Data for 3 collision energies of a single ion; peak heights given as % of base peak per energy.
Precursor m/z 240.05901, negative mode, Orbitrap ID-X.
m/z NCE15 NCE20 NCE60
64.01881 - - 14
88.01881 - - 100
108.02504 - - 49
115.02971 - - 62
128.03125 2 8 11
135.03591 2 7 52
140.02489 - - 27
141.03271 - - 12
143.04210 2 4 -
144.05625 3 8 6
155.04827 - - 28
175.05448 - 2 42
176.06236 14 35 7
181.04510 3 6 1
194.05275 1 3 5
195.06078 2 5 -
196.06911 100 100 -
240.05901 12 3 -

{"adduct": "[M-H]-", "fragments": "196.06911 C9H8F2N3-, 176.06236 C9H7FN3-, 175.05448 C9H6FN3-, 155.04827 C9H5N3-, 141.03271 C8H3N3-, 140.02489 C8H2N3-, 115.02971 C7H3N2-", "formula": "C10H9F2N3O2", "smiles": "Cc1nn(CC(=O)O)c2nc(C(F)F)ccc12"}
